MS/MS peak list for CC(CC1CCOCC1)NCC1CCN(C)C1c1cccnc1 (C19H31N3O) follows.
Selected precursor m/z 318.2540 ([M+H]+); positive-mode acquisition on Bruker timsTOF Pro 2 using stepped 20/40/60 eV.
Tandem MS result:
81.0703   3 (C6H9+)
83.0495   13 (C5H7O+)
83.0734   3 (C5H9N+)
84.0809   3 (C5H10N+)
92.0494   2 (C6H6N+)
117.0579   15 (C8H7N+)
120.0816   57 (C8H10N+)
125.0967   2 (C8H13O+)
130.0657   22 (C9H8N+)
132.0815   24 (C9H10N+)
156.1391   48 (C9H18NO+)
163.1238   72 (C10H15N2+)
175.1237   34 (C11H15N2+)
237.1971   4 (C14H25N2O+)
287.2113   3 (C18H27N2O+)
318.2542   100 (C19H32N3O+)
CCS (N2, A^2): 181.9
